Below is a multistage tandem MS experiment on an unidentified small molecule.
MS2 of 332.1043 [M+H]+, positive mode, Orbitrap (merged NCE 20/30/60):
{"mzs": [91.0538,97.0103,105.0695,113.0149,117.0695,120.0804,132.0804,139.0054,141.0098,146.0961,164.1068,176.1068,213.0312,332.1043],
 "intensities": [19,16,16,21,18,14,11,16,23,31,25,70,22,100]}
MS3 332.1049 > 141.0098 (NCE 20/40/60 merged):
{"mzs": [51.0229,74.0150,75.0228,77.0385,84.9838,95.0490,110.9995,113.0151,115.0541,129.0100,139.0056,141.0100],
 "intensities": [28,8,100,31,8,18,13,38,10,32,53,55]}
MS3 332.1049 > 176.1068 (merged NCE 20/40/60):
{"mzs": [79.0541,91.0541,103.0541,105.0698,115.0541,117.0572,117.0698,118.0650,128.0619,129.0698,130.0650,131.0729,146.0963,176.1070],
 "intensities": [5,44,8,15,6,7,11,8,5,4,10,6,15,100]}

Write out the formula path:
C18H19ClNO3+ -(C11H13NO2)-> C7H6ClO+
C18H19ClNO3+ -(C7H5ClO2)-> C11H14NO+
Q: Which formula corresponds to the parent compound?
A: C18H18ClNO3
Q: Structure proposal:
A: O=C(COc1ccc(Cl)cc1)N1CCOC(c2ccccc2)C1
